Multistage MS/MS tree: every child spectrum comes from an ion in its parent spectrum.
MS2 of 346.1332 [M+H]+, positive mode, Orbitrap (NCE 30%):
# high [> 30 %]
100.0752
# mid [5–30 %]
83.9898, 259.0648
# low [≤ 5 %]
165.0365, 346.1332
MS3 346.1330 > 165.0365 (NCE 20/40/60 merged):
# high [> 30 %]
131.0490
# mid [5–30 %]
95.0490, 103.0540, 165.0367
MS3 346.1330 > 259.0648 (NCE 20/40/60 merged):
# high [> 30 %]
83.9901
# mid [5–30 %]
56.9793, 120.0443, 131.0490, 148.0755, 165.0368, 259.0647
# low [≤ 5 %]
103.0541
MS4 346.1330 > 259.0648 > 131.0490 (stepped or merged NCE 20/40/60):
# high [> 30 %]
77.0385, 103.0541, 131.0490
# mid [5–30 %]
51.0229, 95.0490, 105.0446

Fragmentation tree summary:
C16H20N5O2S+ -(C4H9NO)-> C12H11N4OS+
formula	C16H19N5O2S
smiles	CCOc1ccccc1-c1nn2c(CN3CCOCC3)nnc2s1
